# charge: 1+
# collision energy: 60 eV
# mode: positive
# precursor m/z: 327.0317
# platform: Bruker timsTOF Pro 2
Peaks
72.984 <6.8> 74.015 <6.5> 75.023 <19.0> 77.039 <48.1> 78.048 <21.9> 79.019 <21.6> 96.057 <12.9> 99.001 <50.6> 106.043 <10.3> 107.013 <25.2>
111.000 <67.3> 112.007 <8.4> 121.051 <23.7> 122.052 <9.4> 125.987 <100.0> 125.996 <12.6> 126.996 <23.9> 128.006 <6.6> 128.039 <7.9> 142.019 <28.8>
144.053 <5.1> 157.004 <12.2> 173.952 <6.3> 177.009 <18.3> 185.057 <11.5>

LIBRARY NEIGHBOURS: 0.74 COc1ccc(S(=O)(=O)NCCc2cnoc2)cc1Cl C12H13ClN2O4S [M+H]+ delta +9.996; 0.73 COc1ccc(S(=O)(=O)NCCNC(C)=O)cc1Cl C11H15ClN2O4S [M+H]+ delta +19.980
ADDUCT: [M+H]+
NEUTRAL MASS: 326.0240
FORMULA: C12H11ClN4O3S
DIAGNOSTIC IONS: 77.039 = phenyl
SMILES: COc1ccc(S(=O)(=O)Nc2[nH]nc(C)c2C#N)cc1Cl
NAME: 3-chloro-N-(4-cyano-3-methyl-1H-pyrazol-5-yl)-4-methoxybenzene-1-sulfonamide
